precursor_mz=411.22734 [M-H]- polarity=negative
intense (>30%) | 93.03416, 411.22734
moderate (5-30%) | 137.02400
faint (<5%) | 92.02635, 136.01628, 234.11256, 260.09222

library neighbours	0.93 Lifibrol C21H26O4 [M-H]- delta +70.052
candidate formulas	C20H36F3O3P (-1.9 ppm), C24H32N2O4 (-3.9 ppm), C16H34ClFN6O3 (-4.6 ppm); 34 CHNOPSFCl formulas within 5 ppm
formula	C24H32N2O4
fragments	234.11256 C13H16NO3-; 137.02400 C7H5O3-; 93.03416 C6H5O-
groups	carboxylic acid, urea, benzene ring
smiles	O=C(NC1CCC(Oc2ccc(C(=O)O)cc2)CC1)NC12CC3CC(CC(C3)C1)C2
name	trans-AUCB
instrument	Orbitrap ID-X
collision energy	stepped or merged NCE 20/45/60
